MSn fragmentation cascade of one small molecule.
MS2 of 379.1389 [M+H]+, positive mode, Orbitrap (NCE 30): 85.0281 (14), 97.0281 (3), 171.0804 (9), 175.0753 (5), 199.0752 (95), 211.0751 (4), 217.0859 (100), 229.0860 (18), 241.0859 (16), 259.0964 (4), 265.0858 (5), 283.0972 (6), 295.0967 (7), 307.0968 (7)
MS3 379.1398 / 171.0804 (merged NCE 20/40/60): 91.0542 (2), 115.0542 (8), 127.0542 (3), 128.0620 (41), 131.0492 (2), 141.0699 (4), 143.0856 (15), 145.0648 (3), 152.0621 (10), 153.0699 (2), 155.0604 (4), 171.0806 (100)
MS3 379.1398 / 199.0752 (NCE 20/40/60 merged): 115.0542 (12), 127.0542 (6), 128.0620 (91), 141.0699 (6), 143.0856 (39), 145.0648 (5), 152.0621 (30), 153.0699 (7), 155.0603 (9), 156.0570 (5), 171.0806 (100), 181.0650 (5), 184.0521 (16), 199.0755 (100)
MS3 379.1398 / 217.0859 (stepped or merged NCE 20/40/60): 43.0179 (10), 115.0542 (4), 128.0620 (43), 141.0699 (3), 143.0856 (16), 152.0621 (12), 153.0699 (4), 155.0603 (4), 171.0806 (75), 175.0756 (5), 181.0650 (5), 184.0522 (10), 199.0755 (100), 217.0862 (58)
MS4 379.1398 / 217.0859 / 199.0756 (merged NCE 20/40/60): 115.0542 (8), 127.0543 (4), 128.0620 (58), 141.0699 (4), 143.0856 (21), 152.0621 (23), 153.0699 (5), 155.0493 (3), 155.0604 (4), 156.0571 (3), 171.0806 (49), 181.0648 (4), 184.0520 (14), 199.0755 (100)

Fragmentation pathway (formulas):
C19H23O8+, minus C7H12O7 gives C12H11O+
C19H23O8+, minus C6H12O6 gives C13H11O2+
C19H23O8+, minus C6H10O5 gives C13H13O3+, minus H2O gives C13H11O2+
- Deduce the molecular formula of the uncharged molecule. C19H22O8
- Class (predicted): Organooxygen compounds / Carbohydrates and carbohydrate conjugates
- Deduced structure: CC(=O)c1c(C)cc2cccc(O)c2c1OC1OC(CO)C(O)C(O)C1O
